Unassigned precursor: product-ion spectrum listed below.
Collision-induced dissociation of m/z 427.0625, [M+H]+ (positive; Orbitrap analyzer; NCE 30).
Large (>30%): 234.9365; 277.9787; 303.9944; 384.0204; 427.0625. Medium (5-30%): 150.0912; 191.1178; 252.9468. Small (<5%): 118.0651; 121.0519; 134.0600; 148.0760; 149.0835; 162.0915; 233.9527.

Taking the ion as [M+H]+, the neutral mass is 427.0625 - 1.0073 = 426.0552 Da.
The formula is C16H19IN4O2 (-0.1 ppm, RDBE 9).
Candidate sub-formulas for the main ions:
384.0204 C14H15IN3O2+, loss of C2H5N
303.9944 C9H11IN3O+, loss of C7H9NO
277.9787 C7H9IN3O+, loss of C9H11NO
234.9365 C5H4IN2O+, loss of C11H16N2O
191.1178 C11H15N2O+, loss of C5H5IN2O
162.0915 C10H12NO+, loss of C6H8IN3O
150.0912 C9H12NO+, loss of C7H8IN3O
Cleavage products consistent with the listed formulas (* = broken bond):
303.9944 *CCN(CC*)C(=O)c1c(I)cnn1C
234.9365 *C(=O)c1c(I)cnn1C
191.1178 *N1CCN(c2ccccc2OC)CC1
The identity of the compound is COc1ccccc1N1CCN(C(=O)c2c(I)cnn2C)CC1, formula C16H19IN4O2.
